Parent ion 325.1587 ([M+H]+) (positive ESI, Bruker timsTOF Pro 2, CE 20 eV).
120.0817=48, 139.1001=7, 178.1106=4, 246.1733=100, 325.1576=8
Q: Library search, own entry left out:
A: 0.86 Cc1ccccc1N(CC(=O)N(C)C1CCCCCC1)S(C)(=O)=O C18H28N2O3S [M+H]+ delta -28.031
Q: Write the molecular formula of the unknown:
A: C16H24N2O3S
Q: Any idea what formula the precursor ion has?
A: C16H25N2O3S+
Q: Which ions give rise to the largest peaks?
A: 246.1733 C15H22N2O+; 178.1106 C10H14N2O+; 139.1001 C8H13NO+; 120.0817 C8H10N+
Q: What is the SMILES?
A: Cc1ccccc1N(CC(=O)N(C)C1CCCC1)S(C)(=O)=O
